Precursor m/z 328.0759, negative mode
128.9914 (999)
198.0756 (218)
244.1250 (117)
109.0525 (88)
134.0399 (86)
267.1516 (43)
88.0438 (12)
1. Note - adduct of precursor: [M-H]-
2. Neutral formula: C15H17ClFNO4
3. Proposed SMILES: O=C(NCC(C(=O)O)C1CCOCC1)c1c(F)cccc1Cl
4. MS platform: Bruker timsTOF Pro 2
5. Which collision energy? 40 eV
6. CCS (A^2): 176.2
